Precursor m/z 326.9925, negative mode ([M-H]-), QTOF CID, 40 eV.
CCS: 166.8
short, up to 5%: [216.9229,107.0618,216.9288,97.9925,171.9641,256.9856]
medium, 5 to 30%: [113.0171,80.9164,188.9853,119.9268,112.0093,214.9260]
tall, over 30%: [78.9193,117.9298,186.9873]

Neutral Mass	327.9993
Precursor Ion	C11H12BrN4OS-
Fragments	186.9873 C6H8BrN2-, 113.0171 C4H5N2S-, 78.9193 Br-
Diagnostic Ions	78.9193 = bromide
Formula	C11H13BrN4OS
Rdbe	7
Groups	amide, pyrazole, thiazole, aryl bromide
Smiles	C(C)(C)c1n[nH]c(C(=O)Nc2nc(C)cs2)c1Br
